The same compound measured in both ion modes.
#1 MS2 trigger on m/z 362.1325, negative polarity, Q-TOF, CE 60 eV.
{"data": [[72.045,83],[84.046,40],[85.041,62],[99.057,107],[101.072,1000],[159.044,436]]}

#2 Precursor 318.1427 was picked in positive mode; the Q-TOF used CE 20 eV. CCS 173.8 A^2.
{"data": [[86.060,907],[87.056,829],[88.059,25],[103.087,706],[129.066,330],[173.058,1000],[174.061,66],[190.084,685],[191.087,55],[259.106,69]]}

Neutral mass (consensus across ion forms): 317.1343 from 362.1325 as [M+HCOO]-, 317.1354 from 318.1427 as [M+H]+
{"formula": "C14H18F3N3O2", "fragments": "from the [M+H]+ precursor, 190.084 C9H11F3N+; 173.058 C9H8F3+; 103.087 C4H11N2O+; 87.056 C3H7N2O+; 86.060 C4H8NO+", "name": "N-{2-[({[2-methyl-4-(trifluoromethyl)phenyl]methyl}carbamoyl)amino]ethyl}acetamide", "smiles": "CC(=O)NCCNC(=O)NCc1ccc(C(F)(F)F)cc1C"}
